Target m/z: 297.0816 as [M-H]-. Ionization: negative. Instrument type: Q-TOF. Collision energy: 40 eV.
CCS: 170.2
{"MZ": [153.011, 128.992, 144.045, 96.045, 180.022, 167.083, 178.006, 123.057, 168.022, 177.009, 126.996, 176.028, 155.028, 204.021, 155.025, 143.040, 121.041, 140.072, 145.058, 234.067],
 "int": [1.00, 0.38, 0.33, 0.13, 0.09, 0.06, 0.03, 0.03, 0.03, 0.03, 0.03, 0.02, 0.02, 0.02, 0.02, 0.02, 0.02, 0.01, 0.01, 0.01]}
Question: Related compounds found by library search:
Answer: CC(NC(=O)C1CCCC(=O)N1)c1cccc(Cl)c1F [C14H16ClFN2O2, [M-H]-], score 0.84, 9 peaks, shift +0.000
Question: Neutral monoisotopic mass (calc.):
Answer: 298.0884
Question: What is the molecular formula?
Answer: C14H16ClFN2O2
Question: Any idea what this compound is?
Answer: (2R)-N-[(1R)-1-(5-chloro-2-fluorophenyl)ethyl]-6-oxopiperidine-2-carboxamide
Question: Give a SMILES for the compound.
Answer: CC(NC(=O)C1CCCC(=O)N1)c1cc(Cl)ccc1F
